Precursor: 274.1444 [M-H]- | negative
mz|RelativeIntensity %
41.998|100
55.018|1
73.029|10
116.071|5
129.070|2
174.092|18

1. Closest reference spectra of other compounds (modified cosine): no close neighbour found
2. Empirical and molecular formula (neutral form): C16H21NO3
3. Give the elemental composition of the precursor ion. C16H20NO3-
4. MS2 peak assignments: 174.092 C11H12NO-; 116.071 C5H10NO2-; 73.029 C3H5O2-; 41.998 CNO-
5. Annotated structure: CC(NC(=O)C1CCc2ccccc2C1)C(C)C(=O)O
6. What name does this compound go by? 2-methyl-3-[(1,2,3,4-tetrahydronaphthalen-2-yl)formamido]butanoic acid
7. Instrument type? Orbitrap ID-X
8. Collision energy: 60% (normalized)
